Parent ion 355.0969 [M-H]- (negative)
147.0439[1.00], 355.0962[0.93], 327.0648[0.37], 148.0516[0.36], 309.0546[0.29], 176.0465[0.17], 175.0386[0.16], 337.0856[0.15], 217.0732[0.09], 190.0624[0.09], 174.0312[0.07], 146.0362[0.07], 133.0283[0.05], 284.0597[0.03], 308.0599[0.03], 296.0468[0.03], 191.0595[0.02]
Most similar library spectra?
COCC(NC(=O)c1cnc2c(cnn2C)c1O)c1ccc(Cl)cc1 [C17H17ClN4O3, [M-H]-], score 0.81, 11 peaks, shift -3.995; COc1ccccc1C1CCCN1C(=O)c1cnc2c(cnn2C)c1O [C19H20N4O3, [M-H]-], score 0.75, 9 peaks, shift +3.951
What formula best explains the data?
C18H17ClN4O2
Losses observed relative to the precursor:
H2O (water) to 337.0856; C2H4 (ethylene) to 327.0648
Any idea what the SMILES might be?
Cn1ncc2c(O)c(C(=O)N3CCCC3c3ccc(Cl)cc3)cnc21
Instrument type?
Bruker timsTOF Pro 2
Which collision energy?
40 eV
Collision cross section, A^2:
186.0
